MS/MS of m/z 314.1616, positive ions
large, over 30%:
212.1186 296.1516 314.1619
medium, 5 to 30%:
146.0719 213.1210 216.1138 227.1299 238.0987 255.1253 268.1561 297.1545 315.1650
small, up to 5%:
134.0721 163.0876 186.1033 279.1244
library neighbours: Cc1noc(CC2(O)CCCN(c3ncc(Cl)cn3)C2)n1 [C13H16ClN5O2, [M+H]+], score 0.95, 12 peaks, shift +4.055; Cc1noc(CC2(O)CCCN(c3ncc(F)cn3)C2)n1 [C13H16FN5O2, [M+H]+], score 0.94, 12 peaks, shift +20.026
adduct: [M+H]+
formula: C16H19N5O2
neutral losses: H2O (water) to 296.1516
groups: alcohol; nitrile; pyridine; piperidine
smiles: Cc1ccc(C#N)c(N2CCCC(O)(Cc3nc(C)no3)C2)n1
name: 2-{3-hydroxy-3-[(3-methyl-1,2,4-oxadiazol-5-yl)methyl]piperidin-1-yl}-6-methylpyridine-3-carbonitrile
instrument: Bruker timsTOF Pro 2
collision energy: 20 eV
ccs: 175.2
